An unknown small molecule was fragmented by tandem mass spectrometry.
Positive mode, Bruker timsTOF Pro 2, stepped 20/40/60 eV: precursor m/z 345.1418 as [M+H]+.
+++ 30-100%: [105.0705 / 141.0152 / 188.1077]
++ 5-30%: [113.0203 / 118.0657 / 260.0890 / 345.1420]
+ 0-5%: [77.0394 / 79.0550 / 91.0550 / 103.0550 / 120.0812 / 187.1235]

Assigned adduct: [M+H]+. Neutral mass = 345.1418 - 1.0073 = 344.1345 Da.
formula_candidates=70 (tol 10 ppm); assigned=C19H18F2N2O2; error=+2.6 ppm; rdbe=11
Diagnostic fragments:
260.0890 C15H12F2NO+, loss of C4H7NO
141.0152 C7H3F2O+, loss of C12H16N2O
113.0203 C6H3F2+, loss of C13H16N2O2
Suggested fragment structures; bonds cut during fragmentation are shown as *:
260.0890 *Cc1ccccc1CNC(=O)c1cccc(F)c1F
141.0152 *C(=O)c1cccc(F)c1F
113.0203 *c1cccc(F)c1F
The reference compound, O=C1CCCN1Cc1ccccc1CNC(=O)c1cccc(F)c1F, has the formula C19H18F2N2O2.
